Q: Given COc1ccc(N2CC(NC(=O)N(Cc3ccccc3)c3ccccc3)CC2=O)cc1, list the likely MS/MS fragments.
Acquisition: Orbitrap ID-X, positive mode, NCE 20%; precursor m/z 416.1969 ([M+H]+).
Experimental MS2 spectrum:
minor, 0-5%: 184.112
moderate, 5-30%: 91.054 280.133 297.160 416.196
major, 30-100%: 190.086 227.118
